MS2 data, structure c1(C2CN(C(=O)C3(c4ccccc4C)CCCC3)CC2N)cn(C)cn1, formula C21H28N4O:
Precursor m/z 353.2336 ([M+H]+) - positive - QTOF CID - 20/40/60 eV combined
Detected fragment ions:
67.0546; 3 / 77.0388; 3 / 79.0543; 3 / 103.0546; 2 / 105.0707; 100 / 109.0768; 9 / 117.0706; 2 / 121.0767; 3 / 150.1035; 15 / 159.1177; 46 / 167.1297; 8 / 353.2346; 74
CCS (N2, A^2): 186.4
